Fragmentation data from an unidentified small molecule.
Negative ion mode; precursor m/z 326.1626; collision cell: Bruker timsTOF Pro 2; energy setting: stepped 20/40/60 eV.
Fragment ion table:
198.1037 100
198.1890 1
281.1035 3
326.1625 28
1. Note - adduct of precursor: [M-H]-
2. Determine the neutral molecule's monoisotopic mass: 327.1695
3. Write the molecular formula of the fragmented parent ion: C17H20N5O2-
4. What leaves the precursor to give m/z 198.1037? C5H8N2O2
5. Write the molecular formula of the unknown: C17H21N5O2
6. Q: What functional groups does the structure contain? amide, urea, benzene ring, pyrazole
7. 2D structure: CN(C)C(=O)CNC(=O)Nc1c2c(nn1-c1ccccc1)CCC2
